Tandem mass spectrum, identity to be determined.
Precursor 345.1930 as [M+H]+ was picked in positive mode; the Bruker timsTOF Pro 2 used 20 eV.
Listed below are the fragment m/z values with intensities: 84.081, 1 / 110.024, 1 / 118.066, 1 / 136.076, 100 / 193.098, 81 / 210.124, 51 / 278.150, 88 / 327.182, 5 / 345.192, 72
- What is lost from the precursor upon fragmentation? H2O (water) to 327.182
- Proposed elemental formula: C18H24N4O3
- What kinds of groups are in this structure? amide; piperidine
- Identify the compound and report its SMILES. Cc1cc(C(=O)N2CCCC(NC(=O)CCCn3cccc3)C2)on1
